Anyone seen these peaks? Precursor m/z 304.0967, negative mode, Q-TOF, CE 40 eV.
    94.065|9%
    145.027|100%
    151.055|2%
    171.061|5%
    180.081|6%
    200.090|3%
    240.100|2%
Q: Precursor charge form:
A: [M-H]-
Q: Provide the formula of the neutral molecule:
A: C14H15F4NO2
Q: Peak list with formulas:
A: 171.061 C12H8F-; 145.027 C7H4F3-; 94.065 C6H8N-
Q: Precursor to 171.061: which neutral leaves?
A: C2H6F3NO2
Q: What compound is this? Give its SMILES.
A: O=C(O)C1(CF)CCN(Cc2cccc(C(F)(F)F)c2)C1
Q: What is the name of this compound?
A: 3-(fluoromethyl)-1-{[3-(trifluoromethyl)phenyl]methyl}pyrrolidine-3-carboxylic acid
